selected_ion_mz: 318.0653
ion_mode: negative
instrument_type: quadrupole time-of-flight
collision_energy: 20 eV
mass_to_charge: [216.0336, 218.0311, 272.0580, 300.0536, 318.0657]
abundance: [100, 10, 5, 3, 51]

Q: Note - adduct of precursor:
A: [M-H]-
Q: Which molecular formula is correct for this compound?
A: C15H14ClN3O3
Q: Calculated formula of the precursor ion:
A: C15H13ClN3O3-
Q: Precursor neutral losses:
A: CH2O2 (formic acid (or H2O + CO)) to 272.0580
Q: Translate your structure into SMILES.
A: Cc1cc(Cl)c2ncc(C#N)c(NCC(C)(O)C(=O)O)c2c1
